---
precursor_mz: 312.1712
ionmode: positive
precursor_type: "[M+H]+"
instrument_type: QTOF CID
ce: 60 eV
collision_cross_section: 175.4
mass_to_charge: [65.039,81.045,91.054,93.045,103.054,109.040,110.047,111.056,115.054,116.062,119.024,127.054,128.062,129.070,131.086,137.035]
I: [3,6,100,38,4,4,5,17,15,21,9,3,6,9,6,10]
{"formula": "C18H21N3O2", "smiles": "CCOc1ncccc1NC(=O)NC(c1ccccc1)C1CC1"}
